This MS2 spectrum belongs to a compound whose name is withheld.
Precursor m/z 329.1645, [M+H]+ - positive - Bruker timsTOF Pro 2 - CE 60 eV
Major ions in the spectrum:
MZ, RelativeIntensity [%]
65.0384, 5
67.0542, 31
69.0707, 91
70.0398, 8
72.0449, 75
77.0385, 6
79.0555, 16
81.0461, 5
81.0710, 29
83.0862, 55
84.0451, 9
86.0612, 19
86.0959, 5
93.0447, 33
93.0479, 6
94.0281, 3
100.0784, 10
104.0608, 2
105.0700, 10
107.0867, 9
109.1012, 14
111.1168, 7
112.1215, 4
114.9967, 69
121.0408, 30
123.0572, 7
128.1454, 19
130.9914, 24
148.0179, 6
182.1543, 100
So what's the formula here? C14H24N4O3S. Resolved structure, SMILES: NS(=O)(=O)c1cnn(CCC(=O)NCCC2CCCCC2)c1.
